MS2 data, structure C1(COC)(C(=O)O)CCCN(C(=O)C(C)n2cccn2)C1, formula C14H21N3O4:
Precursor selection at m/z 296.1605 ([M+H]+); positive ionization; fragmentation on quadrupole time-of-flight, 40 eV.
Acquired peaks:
94.066 : 4 C6H8N+; 95.061 : 100 C5H7N2+; 96.082 : 36 C6H10N+; 124.077 : 8 C7H10NO+; 128.108 : 6 C7H14NO+
154.124 : 4 C9H16NO+; 156.103 : 5 C8H14NO2+; 200.129 : 11 C10H18NO3+
CCS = 163.8
